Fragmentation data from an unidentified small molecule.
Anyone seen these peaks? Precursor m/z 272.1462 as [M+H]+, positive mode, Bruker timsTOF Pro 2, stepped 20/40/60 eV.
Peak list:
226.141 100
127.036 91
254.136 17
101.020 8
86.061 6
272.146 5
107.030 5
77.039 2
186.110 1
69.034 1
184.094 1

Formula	C14H19F2NO2
Name	N-[4-(3,4-difluorophenyl)butan-2-yl]-2-hydroxy-2-methylpropanamide
Smiles	c1c(CCC(C)NC(=O)C(C)(C)O)ccc(F)c1F
